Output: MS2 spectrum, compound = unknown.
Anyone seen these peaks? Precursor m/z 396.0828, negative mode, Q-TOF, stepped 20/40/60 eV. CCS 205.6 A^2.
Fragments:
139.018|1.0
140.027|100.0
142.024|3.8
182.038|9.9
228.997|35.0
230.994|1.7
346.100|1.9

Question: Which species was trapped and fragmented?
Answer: [M-H]-
Question: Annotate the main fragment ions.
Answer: 228.997 C9H8ClNO2S-; 182.038 C9H9ClNO-; 140.027 C7H7ClN-
Question: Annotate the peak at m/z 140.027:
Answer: C7H7ClN-
Question: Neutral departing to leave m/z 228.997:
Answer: C13H11
Question: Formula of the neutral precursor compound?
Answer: C22H20ClNO2S
Question: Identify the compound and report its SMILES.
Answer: Cc1cc(Cl)ccc1NC(=O)CS(=O)C(c1ccccc1)c1ccccc1
Question: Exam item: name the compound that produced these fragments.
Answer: N-(4-chloro-2-methylphenyl)-2-diphenylmethanesulfinylacetamide
